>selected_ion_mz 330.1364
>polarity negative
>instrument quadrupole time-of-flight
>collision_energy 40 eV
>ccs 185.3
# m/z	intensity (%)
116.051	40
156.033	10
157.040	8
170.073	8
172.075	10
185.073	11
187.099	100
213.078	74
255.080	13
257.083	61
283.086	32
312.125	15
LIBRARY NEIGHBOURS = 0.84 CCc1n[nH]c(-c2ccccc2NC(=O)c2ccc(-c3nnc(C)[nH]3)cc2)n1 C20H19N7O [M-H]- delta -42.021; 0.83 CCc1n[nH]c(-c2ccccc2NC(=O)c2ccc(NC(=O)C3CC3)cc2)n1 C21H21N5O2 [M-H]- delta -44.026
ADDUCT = [M-H]-
FORMULA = C19H17N5O
PRECURSOR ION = C19H16N5O-
FRAGMENTS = 312.125 C19H14N5-, 257.083 C16H9N4-, 213.078 C11H9N4O-, 187.099 C10H11N4-, 170.073 C10H8N3-, 157.040 C9H5N2O-, 116.051 C8H6N-
SMILES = CCc1n[nH]c(-c2ccccc2NC(=O)c2ccc(CC#N)cc2)n1
